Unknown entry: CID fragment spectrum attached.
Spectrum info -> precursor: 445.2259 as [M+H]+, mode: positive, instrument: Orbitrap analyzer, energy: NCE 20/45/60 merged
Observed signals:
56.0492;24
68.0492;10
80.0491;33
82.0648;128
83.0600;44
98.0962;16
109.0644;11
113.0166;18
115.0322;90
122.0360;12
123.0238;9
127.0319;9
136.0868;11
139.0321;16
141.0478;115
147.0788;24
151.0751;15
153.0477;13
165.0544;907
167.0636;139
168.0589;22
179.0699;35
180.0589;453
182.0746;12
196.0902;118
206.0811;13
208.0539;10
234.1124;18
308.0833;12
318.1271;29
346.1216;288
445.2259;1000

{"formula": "C23H32N4O3S", "smiles": "C(c1csc(N2CCN(C(=O)c3ccc(OC)cc3OC)CC2)n1)N1CCC(C)CC1", "name": "1-(2,4-DIMETHOXYBENZOYL)-4-{4-[(4-METHYLPIPERIDIN-1-YL)METHYL]-1,3-THIAZOL-2-YL}PIPERAZINE"}
